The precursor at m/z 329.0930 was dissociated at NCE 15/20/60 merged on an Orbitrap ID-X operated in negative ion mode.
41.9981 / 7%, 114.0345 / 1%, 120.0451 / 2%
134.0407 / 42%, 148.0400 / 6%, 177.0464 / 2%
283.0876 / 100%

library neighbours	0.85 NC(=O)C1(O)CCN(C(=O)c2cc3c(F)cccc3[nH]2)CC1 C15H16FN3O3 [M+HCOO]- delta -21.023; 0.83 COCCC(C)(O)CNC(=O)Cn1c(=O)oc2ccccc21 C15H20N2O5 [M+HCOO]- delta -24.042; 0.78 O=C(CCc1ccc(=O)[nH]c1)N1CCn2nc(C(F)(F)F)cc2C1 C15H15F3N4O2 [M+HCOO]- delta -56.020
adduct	[M+HCOO]-
candidate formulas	C9H10F2N8O (+0.8 ppm), C11H14ClFN6 (-1.6 ppm), C16H13FN2O2 (-4.6 ppm); 18 CHNOPSFCl formulas within 5 ppm
formula	C16H13FN2O2
smiles	O=C(NCc1cccc(O)c1)c1cc2cc(F)ccc2[nH]1
